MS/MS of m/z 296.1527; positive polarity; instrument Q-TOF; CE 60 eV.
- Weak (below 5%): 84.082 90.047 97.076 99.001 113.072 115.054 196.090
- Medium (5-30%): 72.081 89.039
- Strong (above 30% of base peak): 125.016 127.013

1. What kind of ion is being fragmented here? [M+H]+
2. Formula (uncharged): C15H22ClN3O
3. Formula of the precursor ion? C15H23ClN3O+
4. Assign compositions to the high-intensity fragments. 125.016 C7H6Cl+; 89.039 C7H5+; 72.081 C4H10N+
5. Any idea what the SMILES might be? C1CN(CCCc2ccc(Cl)cc2)CCN(C(N)=O)C1
6. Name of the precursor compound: 4-[3-(4-chlorophenyl)propyl]-1,4-diazepane-1-carboxamide
